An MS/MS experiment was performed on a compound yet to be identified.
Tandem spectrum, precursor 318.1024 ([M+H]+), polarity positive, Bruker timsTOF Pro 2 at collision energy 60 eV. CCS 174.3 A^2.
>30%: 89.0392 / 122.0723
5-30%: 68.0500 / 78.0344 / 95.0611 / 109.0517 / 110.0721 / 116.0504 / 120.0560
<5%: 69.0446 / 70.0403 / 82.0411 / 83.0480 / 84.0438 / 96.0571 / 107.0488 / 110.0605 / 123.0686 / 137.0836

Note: [M+H]+ assumed; M = 318.1024 - 1.0073 = 317.0951 Da.
formula_candidates=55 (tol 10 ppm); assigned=C14H15N5O2S; error=+1.5 ppm; rdbe=10
Annotated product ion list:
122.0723 C6H8N3+, loss of C8H8N2O2S
120.0560 C6H6N3+, loss of C8H10N2O2S
116.0504 C8H6N+, loss of C6H10N4O2S
109.0517 C4H5N4+, loss of C10H11NO2S
95.0611 C5H7N2+, loss of C9H9N3O2S
89.0392 C7H5+, loss of C7H11N5O2S
68.0500 C4H6N+, loss of C10H10N4O2S
Fragment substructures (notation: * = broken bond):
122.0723 *C1CCCn2ncnc21
120.0560 *C1CCCn2ncnc21
116.0504 *c1cc(C#N)ccc1C
89.0392 *c1ccc(C)c(*)c1
Answer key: 5-cyano-2-methyl-N-{5H,6H,7H,8H-[1,2,4]triazolo[1,5-a]pyridin-8-yl}benzene-1-sulfonamide (C14H15N5O2S); SMILES Cc1ccc(C#N)cc1S(=O)(=O)NC1CCCn2ncnc21
